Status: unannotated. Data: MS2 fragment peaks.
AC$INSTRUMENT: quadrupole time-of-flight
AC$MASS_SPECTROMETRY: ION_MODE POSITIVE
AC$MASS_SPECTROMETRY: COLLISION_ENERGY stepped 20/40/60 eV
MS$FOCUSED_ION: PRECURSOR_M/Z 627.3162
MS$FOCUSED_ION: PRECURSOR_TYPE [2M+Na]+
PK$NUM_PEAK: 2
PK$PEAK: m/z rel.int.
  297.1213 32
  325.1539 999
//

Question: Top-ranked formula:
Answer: C17H22N2O3
Question: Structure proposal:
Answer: c1(C2CCC2)ccc(C(=O)N2CC(OC)CC2C(N)=O)cc1
